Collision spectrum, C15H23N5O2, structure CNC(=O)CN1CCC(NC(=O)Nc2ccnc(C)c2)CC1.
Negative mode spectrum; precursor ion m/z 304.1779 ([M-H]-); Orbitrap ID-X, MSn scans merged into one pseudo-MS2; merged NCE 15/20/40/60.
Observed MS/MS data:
41.9983 50
67.0301 10
107.0614 100
196.1083 36
